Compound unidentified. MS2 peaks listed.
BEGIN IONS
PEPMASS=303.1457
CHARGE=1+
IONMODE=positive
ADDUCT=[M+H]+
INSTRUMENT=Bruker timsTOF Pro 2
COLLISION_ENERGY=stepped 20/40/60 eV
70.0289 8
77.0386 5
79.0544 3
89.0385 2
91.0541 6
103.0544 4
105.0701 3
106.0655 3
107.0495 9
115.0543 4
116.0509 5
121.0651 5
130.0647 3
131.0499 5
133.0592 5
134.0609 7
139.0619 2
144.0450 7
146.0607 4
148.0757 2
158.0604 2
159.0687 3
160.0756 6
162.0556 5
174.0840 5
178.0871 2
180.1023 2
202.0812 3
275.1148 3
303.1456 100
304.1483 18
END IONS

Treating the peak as [M+H]+ leaves a neutral of 303.1457 - 1.0073 = 302.1384 Da.
33 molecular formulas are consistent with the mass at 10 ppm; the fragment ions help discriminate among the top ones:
C15H18N4O3 +1.8 ppm, 75%
C10H19ClN8O +4.6 ppm, 57%
C9H19N8O2P +5.2 ppm, 77%
C15H21ClF2N2 +7.6 ppm, 58%
C13H17F3N4O +9.9 ppm, 68%
Fragment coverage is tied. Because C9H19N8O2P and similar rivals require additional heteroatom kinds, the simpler C15H18N4O3 is chosen (+1.8 ppm; RDBE 9).
Sub-formulas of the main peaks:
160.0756 C10H10NO+, loss of C5H9N3O2
144.0450 C9H6NO+, loss of C6H13N3O2
134.0609 C8H8NO+, loss of C7H11N3O2
131.0499 C9H7O+, loss of C6H12N4O2
121.0651 C8H9O+, loss of C7H10N4O2
107.0495 C7H7O+, loss of C8H12N4O2
91.0541 C7H7+, loss of C8H12N4O3; benzyl/tropylium
77.0386 C6H5+, loss of C9H14N4O3; phenyl
70.0289 C3H4NO+, loss of C12H15N3O2
Give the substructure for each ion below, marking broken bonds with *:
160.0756 *c1cccc(C2CN(*)CCO2)c1
121.0651 *CC(*)c1cccc(O)c1
107.0495 *C(*)c1cccc(O)c1
77.0386 *c1cccc(*)c1
Which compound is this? 3-[4-(1-ethyl-1H-1,2,3-triazole-5-carbonyl)morpholin-2-yl]phenol, C15H18N4O3, SMILES O1CCN(C(=O)c2cnnn2CC)CC1c1cccc(O)c1.
